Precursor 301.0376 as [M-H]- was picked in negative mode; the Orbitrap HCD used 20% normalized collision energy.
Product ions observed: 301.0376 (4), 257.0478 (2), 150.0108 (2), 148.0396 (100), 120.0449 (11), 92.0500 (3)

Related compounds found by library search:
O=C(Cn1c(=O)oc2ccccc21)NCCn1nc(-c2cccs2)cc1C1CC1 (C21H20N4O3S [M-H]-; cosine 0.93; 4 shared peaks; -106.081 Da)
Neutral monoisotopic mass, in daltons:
302.0458
Candidate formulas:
C10H12Cl2N6O (-0.3 ppm), C10H11ClF4N2O2 (+1.2 ppm), C15H11ClN2O3 (-3.1 ppm), C16H14O2S2 (+4.5 ppm), C13H10ClF3N2O (+5.0 ppm); 34 CHNOPSFCl formulas within 5 ppm
Anyone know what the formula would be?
C15H11ClN2O3
Likely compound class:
Benzoxazoles
Molecular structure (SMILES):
c1(Cl)ccc(NC(=O)Cn2c(=O)oc3ccccc32)cc1
